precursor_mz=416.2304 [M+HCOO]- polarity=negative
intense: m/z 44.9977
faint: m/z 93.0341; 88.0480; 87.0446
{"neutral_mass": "371.2321", "candidate_formulas": "C20H29N5O2 (+0.2 ppm), C14H35Cl2N7 (-2.4 ppm), C18H34N3O3P (-4.3 ppm); 16 CHNOPSFCl formulas within 5 ppm", "formula": "C20H29N5O2", "smiles": "CC(=O)NCC1CN(C(=O)c2ccn(C(C)C)c2C)CC1c1cncn1C", "instrument": "Orbitrap ID-X", "collision_energy": "NCE 60%"}
